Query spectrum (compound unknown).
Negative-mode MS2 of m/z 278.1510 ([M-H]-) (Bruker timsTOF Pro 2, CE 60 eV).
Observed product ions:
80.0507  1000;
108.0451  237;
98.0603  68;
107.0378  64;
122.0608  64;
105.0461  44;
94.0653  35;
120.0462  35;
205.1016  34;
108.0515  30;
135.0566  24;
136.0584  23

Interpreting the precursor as [M-H]- gives M = 278.1510 + 1.0073, i.e. 279.1583 Da.
12 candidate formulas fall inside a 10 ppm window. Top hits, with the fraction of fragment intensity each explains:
C14H21N3O3 -0.1 ppm, 95%
C8H22N7O2P +3.6 ppm, 92%
C12H18FN7 -8.9 ppm, 96%
C10H17N9O +9.6 ppm, 95%
Fragment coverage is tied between C14H21N3O3 and C12H18FN7; the assignment is C14H21N3O3 (-0.1 ppm, RDBE 6).
Fragment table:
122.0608 C7H8NO-, loss of C7H12N2O2
108.0451 C6H6NO-, loss of C8H14N2O2
107.0378 C6H5NO-, loss of C8H15N2O2
105.0461 C6H5N2-, loss of C8H15NO3
98.0603 C5H8NO-, loss of C9H12N2O2
94.0653 C6H8N-, loss of C8H12N2O3
80.0507 C5H6N-, loss of C9H14N2O3
The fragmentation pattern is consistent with CNC(=O)CC1(O)CCCN(C(=O)c2[nH]ccc2C)C1, formula C14H21N3O3.
